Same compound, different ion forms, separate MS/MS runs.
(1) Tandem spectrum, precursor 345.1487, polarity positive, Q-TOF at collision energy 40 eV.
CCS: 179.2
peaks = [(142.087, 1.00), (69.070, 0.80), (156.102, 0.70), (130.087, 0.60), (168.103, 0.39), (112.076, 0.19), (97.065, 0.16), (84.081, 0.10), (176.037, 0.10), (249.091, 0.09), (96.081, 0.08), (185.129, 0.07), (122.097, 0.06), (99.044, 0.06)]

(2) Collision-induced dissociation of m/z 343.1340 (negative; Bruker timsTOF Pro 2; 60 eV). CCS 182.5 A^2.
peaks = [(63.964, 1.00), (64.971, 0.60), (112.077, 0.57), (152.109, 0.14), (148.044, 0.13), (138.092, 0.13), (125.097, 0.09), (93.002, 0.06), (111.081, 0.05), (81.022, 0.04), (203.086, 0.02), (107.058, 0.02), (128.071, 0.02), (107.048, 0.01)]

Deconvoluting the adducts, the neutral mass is 344.1414 from 345.1487 as [M+H]+; 344.1413 from 343.1340 as [M-H]-.
Neutral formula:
C15H24N2O5S
Can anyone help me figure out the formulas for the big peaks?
from the [M-H]- precursor, 152.109 C9H14NO-; 148.044 C5H10NO2S-; 112.077 C6H10NO-; 64.971 HO2S-; 63.964 O2S-
Assigned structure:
O=C(O)C1CCCN(S(=O)(=O)C2CN(C(=O)C3CCCC3)C2)C1
